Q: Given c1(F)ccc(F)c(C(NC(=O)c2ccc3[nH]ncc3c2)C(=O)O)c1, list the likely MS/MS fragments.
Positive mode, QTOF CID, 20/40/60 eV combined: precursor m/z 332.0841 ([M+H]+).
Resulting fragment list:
[332.0845, 1.000] | [288.0952, 0.116] | [286.0792, 0.116] | [168.0257, 0.174] | [162.0664, 0.042] | [145.0400, 0.190] | [143.0306, 0.066] | [140.0298, 0.037] | [127.0356, 0.566] | [119.0607, 0.245] | [118.0528, 0.135] | [117.0450, 0.110] | [115.0361, 0.122] | [95.0296, 0.049] | [92.0499, 0.077] | [90.0341, 0.064]
Ion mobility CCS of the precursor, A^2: 187.3
